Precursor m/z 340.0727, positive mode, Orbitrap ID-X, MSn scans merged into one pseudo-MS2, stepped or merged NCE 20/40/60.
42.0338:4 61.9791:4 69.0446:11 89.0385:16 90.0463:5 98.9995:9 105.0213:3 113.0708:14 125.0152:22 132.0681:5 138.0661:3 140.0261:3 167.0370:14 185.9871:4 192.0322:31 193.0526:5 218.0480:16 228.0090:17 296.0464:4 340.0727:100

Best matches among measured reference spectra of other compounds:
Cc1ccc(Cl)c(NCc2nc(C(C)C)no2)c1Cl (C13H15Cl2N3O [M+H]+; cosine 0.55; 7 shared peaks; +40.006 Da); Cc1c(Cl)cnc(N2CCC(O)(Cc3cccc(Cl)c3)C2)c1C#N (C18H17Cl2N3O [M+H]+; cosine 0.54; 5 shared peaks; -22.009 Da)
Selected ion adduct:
[M+H]+
Formula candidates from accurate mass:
C14H15Cl2N5O (+0.2 ppm), C15H12F3N3OS (+0.3 ppm), C13H14F4NO3P (+2.0 ppm), C12H19ClNO6P (+4.6 ppm), C8H9F4N9S (+4.9 ppm); 54 CHNOPSFCl formulas within 5 ppm
Formula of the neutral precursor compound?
C14H15Cl2N5O
Putative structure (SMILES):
Cc1ccc(Nc2nc(Cl)nc(N3CCOCC3)n2)cc1Cl
